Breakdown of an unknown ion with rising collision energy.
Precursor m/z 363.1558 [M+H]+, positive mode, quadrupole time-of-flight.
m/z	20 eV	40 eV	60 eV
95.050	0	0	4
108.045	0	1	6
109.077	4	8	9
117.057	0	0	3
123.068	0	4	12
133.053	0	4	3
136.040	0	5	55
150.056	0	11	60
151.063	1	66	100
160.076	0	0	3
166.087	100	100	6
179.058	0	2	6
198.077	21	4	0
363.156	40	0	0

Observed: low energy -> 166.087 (C9H12NO2+) base peak; high energy -> 151.063 (C8H9NO2+) base peak.
Main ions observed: 198.077 C9H12NO4+; 166.087 C9H12NO2+; 151.063 C8H9NO2+; 150.056 C8H8NO2+; 136.040 C7H6NO2+; 123.068 C7H9NO+. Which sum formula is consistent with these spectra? C18H22N2O6. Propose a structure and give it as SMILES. COc1ccc(N2CC(C(=O)N3CCCC3C(=O)O)CC2=O)c(OC)c1.
